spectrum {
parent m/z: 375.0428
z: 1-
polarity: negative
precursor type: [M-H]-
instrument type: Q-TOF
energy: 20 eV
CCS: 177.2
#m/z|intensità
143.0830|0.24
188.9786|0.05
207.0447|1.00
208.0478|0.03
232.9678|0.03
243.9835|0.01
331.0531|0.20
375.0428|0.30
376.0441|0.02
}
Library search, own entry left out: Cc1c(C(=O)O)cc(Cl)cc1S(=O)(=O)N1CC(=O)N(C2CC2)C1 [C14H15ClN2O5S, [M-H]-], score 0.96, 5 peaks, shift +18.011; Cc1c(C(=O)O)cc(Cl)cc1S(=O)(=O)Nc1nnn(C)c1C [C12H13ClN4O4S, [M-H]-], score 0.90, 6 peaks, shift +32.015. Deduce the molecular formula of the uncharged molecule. C14H17ClN2O6S. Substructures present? carboxylic acid, lactam, methoxy, sulfonamide, benzene ring, aryl chloride. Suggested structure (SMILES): c1(C)c(Cl)cc(C(=O)O)cc1S(=O)(=O)N1CC(=O)N(CCOC)C1.
